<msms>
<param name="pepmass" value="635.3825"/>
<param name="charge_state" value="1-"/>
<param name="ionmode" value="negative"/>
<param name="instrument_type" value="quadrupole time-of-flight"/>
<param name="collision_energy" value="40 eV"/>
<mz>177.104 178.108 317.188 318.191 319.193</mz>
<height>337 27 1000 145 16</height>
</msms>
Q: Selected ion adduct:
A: [2M-H]-
Q: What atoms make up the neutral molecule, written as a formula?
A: C18H26N2O3
Q: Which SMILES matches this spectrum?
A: O=C(C(O)C1CCCCC1)N1CCN(c2cccc(O)c2)CC1
